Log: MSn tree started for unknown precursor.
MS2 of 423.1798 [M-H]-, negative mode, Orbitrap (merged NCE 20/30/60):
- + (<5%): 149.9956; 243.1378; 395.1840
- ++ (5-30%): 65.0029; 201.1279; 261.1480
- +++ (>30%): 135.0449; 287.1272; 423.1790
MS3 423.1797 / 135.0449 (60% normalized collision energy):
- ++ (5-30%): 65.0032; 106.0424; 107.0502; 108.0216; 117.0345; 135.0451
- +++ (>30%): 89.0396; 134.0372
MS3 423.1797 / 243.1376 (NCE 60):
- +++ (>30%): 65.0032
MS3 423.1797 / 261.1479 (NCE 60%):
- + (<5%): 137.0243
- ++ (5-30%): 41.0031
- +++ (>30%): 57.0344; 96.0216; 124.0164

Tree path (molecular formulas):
C25H27O6-, minus C17H20O4 gives C8H7O2-
C25H27O6-, minus C9H8O4 gives C16H19O2-
C25H27O6-, minus C9H6O3 gives C16H21O3-
Q: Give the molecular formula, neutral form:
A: C25H28O6
Q: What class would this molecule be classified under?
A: Flavans
Q: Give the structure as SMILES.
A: CC(C)=CCCC(C)=CCc1c(O)cc2c(c1O)C(=O)CC(c1ccc(O)c(O)c1)O2
Q: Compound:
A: Nymphaeol a
Q: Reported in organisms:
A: Paulownia tomentosa, Schizolaena hystrix and 2 more
